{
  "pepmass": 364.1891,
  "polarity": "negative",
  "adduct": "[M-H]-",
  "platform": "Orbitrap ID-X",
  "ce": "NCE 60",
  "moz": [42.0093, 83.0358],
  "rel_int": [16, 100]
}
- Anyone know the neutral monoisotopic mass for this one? 365.1964
- MolecularFormula: C19H23N7O
- Does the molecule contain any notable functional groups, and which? amide; benzene ring; pyridine
- Canonical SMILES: Cc1nnnn1C(Cc1ccccc1)C(=O)NCc1cccc(N(C)C)n1
